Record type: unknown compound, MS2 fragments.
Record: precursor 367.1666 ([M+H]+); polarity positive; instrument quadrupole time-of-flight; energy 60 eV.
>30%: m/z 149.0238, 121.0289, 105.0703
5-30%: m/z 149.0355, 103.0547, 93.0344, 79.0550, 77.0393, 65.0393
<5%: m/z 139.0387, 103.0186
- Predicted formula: C21H22N2O4
- Identify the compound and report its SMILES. Cc1ccccc1CC(=O)N1CCN(C(=O)c2ccc(C(=O)O)cc2)CC1
